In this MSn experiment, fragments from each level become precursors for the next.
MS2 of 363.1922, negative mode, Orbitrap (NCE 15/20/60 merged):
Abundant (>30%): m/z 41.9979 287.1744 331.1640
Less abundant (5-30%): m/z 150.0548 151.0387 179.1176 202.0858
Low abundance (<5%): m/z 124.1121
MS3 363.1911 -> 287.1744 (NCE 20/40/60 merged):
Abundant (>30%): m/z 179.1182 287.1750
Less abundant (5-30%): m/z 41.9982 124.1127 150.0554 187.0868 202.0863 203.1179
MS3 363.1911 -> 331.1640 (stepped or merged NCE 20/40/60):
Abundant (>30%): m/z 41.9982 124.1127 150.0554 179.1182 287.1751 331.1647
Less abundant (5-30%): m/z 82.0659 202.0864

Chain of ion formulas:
C19H27N2O5- -(CH4O)-> C18H23N2O4-
{"adduct": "[M-H]-", "formula": "C19H28N2O5", "smiles": "COC(=O)C(CC(C)C)NC(=O)CCCNC(=O)c1ccc(OC)cc1"}
